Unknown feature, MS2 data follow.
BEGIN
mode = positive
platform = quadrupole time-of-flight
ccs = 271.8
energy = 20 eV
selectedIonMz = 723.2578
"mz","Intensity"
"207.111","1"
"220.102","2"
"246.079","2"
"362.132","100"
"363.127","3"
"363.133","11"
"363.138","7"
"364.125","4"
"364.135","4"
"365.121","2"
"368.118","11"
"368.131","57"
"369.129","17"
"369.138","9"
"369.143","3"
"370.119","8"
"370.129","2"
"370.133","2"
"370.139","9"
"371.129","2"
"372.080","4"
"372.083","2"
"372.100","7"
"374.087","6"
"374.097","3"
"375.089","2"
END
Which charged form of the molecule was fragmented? [2M+H]+. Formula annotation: C21H19N3OS. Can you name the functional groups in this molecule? amide; benzene ring; indole; thiazole. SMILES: Cc1ncsc1C(=O)NCC(c1ccccc1)c1c[nH]c2ccccc12.
